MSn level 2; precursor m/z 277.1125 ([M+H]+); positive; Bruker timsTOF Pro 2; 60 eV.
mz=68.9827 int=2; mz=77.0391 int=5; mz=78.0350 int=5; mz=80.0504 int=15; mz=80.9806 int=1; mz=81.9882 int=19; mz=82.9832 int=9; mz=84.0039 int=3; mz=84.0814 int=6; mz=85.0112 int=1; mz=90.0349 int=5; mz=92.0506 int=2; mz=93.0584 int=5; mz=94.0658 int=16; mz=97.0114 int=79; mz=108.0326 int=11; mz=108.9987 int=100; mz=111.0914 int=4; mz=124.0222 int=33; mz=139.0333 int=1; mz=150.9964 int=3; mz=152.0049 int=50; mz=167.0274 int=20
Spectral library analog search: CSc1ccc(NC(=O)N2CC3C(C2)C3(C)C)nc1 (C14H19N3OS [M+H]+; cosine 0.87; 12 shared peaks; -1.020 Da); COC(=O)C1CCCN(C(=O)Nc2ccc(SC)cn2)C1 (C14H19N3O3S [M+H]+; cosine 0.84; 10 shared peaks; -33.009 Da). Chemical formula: C13H16N4OS. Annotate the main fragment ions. 152.0049 C6H4N2OS+; 124.0222 C6H6NS+; 108.9987 C5H3NS+. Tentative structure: CSc1ccc(NC(=O)N2CCC(C#N)CC2)nc1. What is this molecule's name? 4-cyano-N-[5-(methylsulfanyl)pyridin-2-yl]piperidine-1-carboxamide.
